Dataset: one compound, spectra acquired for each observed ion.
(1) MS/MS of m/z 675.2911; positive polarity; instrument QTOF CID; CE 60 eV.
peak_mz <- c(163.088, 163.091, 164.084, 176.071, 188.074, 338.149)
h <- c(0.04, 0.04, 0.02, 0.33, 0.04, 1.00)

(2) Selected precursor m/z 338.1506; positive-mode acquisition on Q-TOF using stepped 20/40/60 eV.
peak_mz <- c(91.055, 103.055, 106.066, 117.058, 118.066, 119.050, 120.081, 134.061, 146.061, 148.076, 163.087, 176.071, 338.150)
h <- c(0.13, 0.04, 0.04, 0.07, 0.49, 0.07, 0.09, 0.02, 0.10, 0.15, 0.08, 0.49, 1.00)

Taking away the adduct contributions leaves 337.1419 from 675.2911 as [2M+H]+; 337.1433 from 338.1506 as [M+H]+.
Formula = C19H19N3O3
Fragments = from the [2M+H]+ precursor, 338.149 C19H20N3O3+; 176.071 C10H10NO2+; 163.088 C9H11N2O+
Smiles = CC(NC(=O)C1CC1c1cccnc1)c1ccc2c(c1)NC(=O)CO2
